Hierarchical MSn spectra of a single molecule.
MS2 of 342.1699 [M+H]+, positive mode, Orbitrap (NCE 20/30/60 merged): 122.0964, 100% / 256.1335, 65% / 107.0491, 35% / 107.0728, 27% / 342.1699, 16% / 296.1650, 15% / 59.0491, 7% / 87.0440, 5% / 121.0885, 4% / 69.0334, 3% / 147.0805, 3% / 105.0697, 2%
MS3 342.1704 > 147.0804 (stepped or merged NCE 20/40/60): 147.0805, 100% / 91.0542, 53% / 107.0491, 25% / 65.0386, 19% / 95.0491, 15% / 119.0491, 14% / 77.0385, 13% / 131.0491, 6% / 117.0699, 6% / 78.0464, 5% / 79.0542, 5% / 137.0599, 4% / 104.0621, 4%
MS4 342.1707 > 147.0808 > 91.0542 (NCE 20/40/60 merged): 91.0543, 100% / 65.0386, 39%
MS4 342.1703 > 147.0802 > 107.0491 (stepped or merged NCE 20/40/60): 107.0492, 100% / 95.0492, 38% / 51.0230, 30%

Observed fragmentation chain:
C20H24NO4+ -(C10H13NO3)-> C10H11O+ -(C3H4O)-> C7H7+
C20H24NO4+ -(C10H13NO3)-> C10H11O+ -(C3H4)-> C7H7O+
Top-ranked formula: C20H23NO4
What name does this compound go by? Efaproxiral
What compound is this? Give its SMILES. Cc1cc(C)cc(NC(=O)Cc2ccc(OC(C)(C)C(=O)O)cc2)c1
